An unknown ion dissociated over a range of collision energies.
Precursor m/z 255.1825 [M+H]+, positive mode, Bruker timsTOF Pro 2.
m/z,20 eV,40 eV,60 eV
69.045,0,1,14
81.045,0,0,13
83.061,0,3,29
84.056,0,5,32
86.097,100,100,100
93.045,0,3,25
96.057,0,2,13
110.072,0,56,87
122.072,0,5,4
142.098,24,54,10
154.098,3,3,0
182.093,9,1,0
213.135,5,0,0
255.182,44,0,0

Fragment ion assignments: 142.098 C6H12N3O+; 110.072 C5H8N3+; 96.057 C4H6N3+; 93.045 C5H5N2+; 86.097 C5H12N+; 84.056 C3H6N3+; 83.061 C4H7N2+; 81.045 C4H5N2+. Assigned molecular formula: C12H22N4O2. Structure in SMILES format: COCCn1ccc(NC(=O)CN(C)C(C)C)n1.
